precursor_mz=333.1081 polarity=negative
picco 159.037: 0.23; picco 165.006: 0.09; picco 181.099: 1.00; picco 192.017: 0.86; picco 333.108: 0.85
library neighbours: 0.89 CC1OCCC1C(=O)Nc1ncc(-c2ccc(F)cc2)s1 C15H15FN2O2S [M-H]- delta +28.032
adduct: [M-H]-
formula: C17H19FN2O2S
fragments: 192.017 C9H5FN2S-
smiles: CCC1(C(=O)Nc2ncc(-c3cccc(F)c3)s2)CCOCC1
instrument: Bruker timsTOF Pro 2
collision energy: 40 eV
ccs: 182.2
